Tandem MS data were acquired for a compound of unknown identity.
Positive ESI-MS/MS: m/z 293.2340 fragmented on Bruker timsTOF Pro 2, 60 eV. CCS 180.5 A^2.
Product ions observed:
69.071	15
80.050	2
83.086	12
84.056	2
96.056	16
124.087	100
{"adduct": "[M+H]+", "formula": "C16H28N4O", "smiles": "CC1CC(C(=O)NCCCc2ncnn2C)CC(C)(C)C1"}
